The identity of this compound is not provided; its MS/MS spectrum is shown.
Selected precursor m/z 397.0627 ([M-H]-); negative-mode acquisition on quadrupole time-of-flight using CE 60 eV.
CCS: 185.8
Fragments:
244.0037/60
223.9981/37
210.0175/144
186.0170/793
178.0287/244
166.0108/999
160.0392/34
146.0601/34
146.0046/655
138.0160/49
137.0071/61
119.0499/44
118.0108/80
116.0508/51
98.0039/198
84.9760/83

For [M-H]- the neutral molecule weighs 397.0627 + 1.0073 = 398.0700.
Elemental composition C18H14F4N2O2S (-3.1 ppm, RDBE 11), picked from 231 formulas within 10 ppm.
Reading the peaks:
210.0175 C10H3F3NO-, loss of C8H10FNOS
186.0170 C8H3F3NO-, loss of C10H10FNOS
178.0287 C7H4F4N-, loss of C11H9NO2S
166.0108 C8H2F2NO-, loss of C10H11F2NOS
138.0160 C7H2F2N-, loss of C11H11F2NO2S
119.0499 C8H7O-, loss of C10H6F4N2OS
116.0508 C8H6N-, loss of C10H7F4NO2S
98.0039 C7N-, loss of C11H13F4NO2S
Parts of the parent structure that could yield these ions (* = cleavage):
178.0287 *Nc1cc(C(F)(F)F)ccc1F
The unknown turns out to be (4R)-3-benzoyl-N-[2-fluoro-5-(trifluoromethyl)phenyl]-1,3-thiazolidine-4-carboxamide; its formula is C18H14F4N2O2S and its SMILES is O=C(Nc1cc(C(F)(F)F)ccc1F)C1CSCN1C(=O)c1ccccc1.
